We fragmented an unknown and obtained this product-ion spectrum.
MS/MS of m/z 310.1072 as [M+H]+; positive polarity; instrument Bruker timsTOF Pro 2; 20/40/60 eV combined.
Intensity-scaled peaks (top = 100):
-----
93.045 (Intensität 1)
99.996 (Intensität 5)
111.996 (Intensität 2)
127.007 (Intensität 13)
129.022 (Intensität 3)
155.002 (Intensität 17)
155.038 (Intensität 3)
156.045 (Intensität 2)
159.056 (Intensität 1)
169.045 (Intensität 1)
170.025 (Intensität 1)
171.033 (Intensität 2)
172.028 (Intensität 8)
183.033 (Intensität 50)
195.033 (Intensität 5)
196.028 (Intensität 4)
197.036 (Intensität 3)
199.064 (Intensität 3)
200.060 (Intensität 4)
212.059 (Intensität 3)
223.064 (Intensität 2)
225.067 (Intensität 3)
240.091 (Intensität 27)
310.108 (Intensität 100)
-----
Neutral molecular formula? C13H16ClN5O2. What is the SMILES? CCNc1ncc(C(=O)NC(C)(C)c2ncon2)cc1Cl.
